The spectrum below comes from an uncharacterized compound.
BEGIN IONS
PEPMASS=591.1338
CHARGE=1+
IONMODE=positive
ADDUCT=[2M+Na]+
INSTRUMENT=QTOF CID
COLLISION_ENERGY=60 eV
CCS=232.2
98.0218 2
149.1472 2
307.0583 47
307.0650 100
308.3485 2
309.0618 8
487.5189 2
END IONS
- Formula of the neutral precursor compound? C13H14ClFN2O2
- Identify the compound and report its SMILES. O=C(NC1CCCCNC1=O)c1ccc(Cl)cc1F
